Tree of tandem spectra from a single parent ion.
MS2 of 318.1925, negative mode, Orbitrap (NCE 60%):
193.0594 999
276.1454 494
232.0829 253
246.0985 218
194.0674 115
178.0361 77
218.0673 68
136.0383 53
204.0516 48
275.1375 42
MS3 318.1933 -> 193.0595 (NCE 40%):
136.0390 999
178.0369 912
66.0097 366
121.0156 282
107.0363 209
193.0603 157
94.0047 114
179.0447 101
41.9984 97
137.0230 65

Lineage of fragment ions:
C16H24N5O2- -(C9H17)-> C7H7N5O2-
1. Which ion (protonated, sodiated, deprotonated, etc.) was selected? [M-H]-
2. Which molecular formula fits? C16H25N5O2
3. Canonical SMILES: O=c1c2c(nc(NC3CCCCC3)n2C(C)C)n(C)c(=O)n1C
